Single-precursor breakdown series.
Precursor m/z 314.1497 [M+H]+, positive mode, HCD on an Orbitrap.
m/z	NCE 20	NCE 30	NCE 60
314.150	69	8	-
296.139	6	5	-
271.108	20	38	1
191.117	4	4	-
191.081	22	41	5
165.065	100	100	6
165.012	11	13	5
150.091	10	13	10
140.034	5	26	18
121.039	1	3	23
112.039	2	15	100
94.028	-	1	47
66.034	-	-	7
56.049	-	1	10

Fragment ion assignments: 271.108 C15H15N2O3+, 191.081 C10H11N2O2+, 165.065 C8H9N2O2+, 150.091 C9H12NO+, 121.039 C6H5N2O+, 94.028 C5H4NO+. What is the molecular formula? C17H19N3O3. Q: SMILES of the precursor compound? COc1cccc(N2CCN(C(=O)c3cccc(=O)[nH]3)CC2)c1.
